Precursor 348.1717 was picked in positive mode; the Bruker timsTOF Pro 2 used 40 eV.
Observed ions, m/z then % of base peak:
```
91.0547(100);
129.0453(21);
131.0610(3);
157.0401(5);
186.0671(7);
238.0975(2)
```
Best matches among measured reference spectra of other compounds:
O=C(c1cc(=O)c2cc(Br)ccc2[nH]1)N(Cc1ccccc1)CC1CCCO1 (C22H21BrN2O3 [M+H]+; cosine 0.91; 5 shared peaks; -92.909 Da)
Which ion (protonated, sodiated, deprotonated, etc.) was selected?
[M+H]+
Empirical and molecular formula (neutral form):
C21H21N3O2
Which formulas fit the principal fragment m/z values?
186.0671 C10H8N3O+; 157.0401 C9H5N2O+; 129.0453 C8H5N2+; 91.0547 C7H7+
What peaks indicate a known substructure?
91.0547 = benzyl/tropylium
Please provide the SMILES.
O=C(c1nccc2cccnc12)N(Cc1ccccc1)CC1CCCO1
